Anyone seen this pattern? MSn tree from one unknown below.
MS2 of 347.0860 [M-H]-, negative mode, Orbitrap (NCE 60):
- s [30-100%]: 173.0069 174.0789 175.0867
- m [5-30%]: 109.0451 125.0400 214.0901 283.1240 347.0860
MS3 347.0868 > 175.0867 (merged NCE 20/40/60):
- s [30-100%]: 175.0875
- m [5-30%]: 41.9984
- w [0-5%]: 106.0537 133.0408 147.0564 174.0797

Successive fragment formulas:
C17H16FN2O3S- -(C7H5FO2S)-> C10H11N2O-
{"formula": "C17H17FN2O3S", "smiles": "C1CC(=O)N(c2ccc(NS(=O)(=O)c3ccc(F)c(C)c3)cc2)C1"}
